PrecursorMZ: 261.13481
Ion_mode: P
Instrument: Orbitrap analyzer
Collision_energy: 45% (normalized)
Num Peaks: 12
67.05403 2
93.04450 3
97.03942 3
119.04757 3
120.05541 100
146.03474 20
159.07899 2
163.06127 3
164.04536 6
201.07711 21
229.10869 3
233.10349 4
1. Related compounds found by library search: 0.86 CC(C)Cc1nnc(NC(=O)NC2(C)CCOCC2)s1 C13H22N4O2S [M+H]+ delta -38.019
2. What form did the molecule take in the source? [M+H]+
3. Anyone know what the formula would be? C13H16N4O2
4. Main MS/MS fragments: 201.07711 C10H9N4O+; 146.03474 C7H4N3O+; 120.05541 C6H6N3+
5. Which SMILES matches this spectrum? COC1(CNC(=O)c2cnc3cccnn23)CCC1
